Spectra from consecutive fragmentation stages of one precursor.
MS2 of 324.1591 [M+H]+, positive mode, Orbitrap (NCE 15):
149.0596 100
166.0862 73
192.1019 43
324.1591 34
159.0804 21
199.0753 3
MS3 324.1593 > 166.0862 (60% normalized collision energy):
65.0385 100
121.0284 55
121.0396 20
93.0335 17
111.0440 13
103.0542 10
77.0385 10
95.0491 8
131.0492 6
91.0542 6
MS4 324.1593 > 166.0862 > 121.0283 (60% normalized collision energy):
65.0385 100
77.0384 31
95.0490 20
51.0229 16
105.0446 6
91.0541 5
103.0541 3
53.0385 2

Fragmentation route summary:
C20H22NO3+ -(C11H10O)-> C9H12NO2+ -(C2H7N)-> C7H5O2+
- Determine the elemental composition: C20H21NO3
- Best-matching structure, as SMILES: CCOc1ccccc1C(=O)NC(C)Cc1cc2ccccc2o1
- Which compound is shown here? N-[1-(1-benzofuran-2-yl)propan-2-yl]-2-ethoxybenzamide
